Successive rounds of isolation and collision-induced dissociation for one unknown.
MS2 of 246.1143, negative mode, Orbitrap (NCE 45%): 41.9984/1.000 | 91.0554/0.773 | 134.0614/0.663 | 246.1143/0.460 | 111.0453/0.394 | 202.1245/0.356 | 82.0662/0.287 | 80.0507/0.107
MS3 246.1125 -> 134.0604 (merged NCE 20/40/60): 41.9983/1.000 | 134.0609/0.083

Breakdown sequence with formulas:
C14H16NO3- -(C6H8O2)-> C8H8NO-
- Which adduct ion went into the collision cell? [M-H]-
- What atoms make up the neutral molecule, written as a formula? C14H17NO3
- What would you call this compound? 3-(3-methylbenzamido)cyclopentane-1-carboxylic acid
- Best-matching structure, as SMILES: Cc1cccc(C(=O)NC2CCC(C(=O)O)C2)c1
